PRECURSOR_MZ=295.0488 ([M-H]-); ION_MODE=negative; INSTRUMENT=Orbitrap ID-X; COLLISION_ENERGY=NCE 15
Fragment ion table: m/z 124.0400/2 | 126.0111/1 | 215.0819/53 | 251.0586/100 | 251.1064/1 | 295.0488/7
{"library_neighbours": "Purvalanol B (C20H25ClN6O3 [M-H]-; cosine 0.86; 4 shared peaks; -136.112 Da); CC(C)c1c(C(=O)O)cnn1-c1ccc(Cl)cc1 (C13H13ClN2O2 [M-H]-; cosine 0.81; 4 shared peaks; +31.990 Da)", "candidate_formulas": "C13H13ClN2O4 (-1.0 ppm), C7H5F5N8 (+1.2 ppm), C12H13FN4S2 (-1.7 ppm), C11H17FO4S2 (+2.9 ppm); 29 CHNOPSFCl formulas within 5 ppm", "formula": "C13H13ClN2O4", "fragments": "251.0586 C12H12ClN2O2-, 215.0819 C12H11N2O2-", "neutral_losses": "CO2 (carbon dioxide) to 251.0586", "groups": "carboxylic acid; amide; benzene ring; aryl chloride", "smiles": "O=C(NCC(=O)Nc1ccc(Cl)c(C(=O)O)c1)C1CC1"}
